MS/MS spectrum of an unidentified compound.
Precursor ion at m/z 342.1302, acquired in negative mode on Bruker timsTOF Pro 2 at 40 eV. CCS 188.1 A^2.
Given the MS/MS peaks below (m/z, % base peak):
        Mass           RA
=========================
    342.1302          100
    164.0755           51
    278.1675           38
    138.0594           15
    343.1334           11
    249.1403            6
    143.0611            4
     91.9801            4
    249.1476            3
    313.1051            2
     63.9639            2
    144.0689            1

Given [M-H]-, one obtains M = 342.1302 + 1.0073 = 343.1375 Da.
58 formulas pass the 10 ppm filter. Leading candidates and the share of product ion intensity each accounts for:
C17H26ClNO2S +0.6 ppm, 88%
C15H22FN3O3S +2.6 ppm, 92%
C15H25N3O2S2 -3.9 ppm, 92%
C9H23FN7O2PS +5.6 ppm, 92%
C18H21N3O2S +5.9 ppm, 92%
On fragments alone C15H22FN3O3S and C15H25N3O2S2 are a draw. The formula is C15H22FN3O3S (+2.6 ppm, RDBE 6).
Consistent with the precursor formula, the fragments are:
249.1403 C14H18FN2O-, loss of CH3NO2S
91.9801 CH2NO2S-, loss of C14H19FN2O
Substructures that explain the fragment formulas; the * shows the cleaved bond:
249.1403 *c1ccc(N2CCC3OCCN(C)C3C2)c(F)c1
91.9801 *S(=O)(=O)NC
It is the C15H22FN3O3S compound drawn as CNS(=O)(=O)c1ccc(N2CCC3OCCN(C)C3C2)c(F)c1.
